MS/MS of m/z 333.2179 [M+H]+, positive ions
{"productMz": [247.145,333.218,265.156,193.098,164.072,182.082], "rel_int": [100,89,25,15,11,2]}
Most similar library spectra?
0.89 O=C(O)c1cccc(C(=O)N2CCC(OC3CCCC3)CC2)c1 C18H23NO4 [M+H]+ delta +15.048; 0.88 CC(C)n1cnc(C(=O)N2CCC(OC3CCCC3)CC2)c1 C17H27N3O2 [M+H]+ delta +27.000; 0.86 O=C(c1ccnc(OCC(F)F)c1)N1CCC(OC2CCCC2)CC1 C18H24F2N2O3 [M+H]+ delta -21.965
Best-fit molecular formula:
C19H28N2O3
Which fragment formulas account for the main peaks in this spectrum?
265.156 C14H21N2O3+, 247.145 C14H19N2O2+, 193.098 C10H13N2O2+, 164.072 C9H10NO2+
Precursor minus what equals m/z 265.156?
C5H8
Sum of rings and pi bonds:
7
List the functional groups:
amide; piperidine
Resolved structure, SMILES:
O=C(c1coc(C2CCCC2)n1)N1CCC(OC2CCCC2)CC1
MS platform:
Bruker timsTOF Pro 2
Collision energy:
20 eV
CCS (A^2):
189.1
